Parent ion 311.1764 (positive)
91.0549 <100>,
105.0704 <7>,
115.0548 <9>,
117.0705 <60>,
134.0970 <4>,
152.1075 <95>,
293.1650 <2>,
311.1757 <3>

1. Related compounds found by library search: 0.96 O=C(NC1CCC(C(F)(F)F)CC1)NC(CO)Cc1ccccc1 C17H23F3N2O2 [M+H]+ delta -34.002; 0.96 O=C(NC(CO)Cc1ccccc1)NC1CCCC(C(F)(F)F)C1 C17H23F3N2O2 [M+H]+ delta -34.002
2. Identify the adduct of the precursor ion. [M+H]+
3. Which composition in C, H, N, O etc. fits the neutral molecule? C19H22N2O2
4. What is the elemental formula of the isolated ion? C19H23N2O2+
5. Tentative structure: OCC(Cc1ccccc1)NC(=O)NC1Cc2ccccc2C1
6. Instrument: Bruker timsTOF Pro 2
7. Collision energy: stepped 20/40/60 eV
8. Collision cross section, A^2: 173.4
